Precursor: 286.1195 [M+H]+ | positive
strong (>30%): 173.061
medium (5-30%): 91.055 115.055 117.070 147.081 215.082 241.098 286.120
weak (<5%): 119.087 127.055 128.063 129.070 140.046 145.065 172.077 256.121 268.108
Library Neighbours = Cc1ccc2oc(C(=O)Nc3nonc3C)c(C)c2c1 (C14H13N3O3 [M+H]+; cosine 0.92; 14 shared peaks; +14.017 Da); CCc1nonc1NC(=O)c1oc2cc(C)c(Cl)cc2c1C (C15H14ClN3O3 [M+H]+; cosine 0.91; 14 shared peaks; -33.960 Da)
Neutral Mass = 285.1113
Candidate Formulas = C9H21Cl2N5O (-0.3 ppm), C15H15N3O3 (+3.1 ppm), C14H20ClNO3 (-3.3 ppm); 28 CHNOPSFCl formulas within 10 ppm
Formula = C15H15N3O3
Precursor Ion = C15H16N3O3+
Fragments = 173.061 C11H9O2+, 147.081 C10H11O+, 119.087 C9H11+, 117.070 C9H9+, 115.055 C9H7+
Smiles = c1cc(C)cc2c(C)c(C(=O)Nc3nonc3CC)oc12
Name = N-(4-ethyl-1,2,5-oxadiazol-3-yl)-3,5-dimethyl-1-benzofuran-2-carboxamide
Instrument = Bruker timsTOF Pro 2
Collision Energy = stepped 20/40/60 eV
